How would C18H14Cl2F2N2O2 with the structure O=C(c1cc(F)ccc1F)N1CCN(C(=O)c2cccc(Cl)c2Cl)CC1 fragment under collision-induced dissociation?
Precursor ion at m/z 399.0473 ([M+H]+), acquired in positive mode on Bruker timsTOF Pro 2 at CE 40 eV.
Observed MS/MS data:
**strong (above 30% of base peak)** 141.016 [C7H3F2O+],172.956
**medium (5-30%)** 144.961
**weak (below 5%)** 113.020 [C6H3F2+]
Ion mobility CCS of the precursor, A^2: 190.0
